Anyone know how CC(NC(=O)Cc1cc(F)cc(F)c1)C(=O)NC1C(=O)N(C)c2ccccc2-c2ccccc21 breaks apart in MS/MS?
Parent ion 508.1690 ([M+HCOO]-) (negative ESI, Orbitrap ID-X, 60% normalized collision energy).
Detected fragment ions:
Tall (>30%): m/z 101.072 [C4H9N2O-] 127.036 127.051 [C5H7N2O2-]
Medium (5-30%): m/z 44.998 107.030 [C7H4F-] 153.015 [C8H3F2O-] 178.066 [C13H8N-] 196.076 [C13H10NO-] 251.118 [C16H15N2O-]
Short (<5%): m/z 41.998 [CNO-] 58.029 [C2H4NO-] 84.045 [C4H6NO-] 112.027 [C4H4N2O2-] 153.052 165.071 [C13H9-] 180.063 180.081 [C13H10N-] 234.092 [C16H12NO-]
